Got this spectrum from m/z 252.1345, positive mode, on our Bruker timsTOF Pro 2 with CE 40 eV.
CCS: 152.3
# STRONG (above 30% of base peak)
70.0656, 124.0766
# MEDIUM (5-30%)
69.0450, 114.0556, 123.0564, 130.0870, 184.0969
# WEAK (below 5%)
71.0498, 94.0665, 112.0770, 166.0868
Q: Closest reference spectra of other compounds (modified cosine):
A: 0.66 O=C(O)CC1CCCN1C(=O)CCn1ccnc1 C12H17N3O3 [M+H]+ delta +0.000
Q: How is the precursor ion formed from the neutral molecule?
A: [M+H]+
Q: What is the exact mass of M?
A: 251.1270
Q: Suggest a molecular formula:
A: C12H17N3O3
Q: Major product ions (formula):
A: 184.0969 C9H14NO3+; 130.0870 C6H12NO2+; 124.0766 C7H10NO+; 123.0564 C6H7N2O+; 114.0556 C5H8NO2+; 70.0656 C4H8N+; 69.0450 C3H5N2+
Q: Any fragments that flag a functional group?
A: 70.0656 = pyrrolinium (proline/pyrrolidine immonium)
Q: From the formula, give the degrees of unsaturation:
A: 6
Q: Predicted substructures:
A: carboxylic acid; amide; pyrrolidine; pyrazole
Q: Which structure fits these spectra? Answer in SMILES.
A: O=C(O)CC1CCCN1C(=O)CCn1cccn1
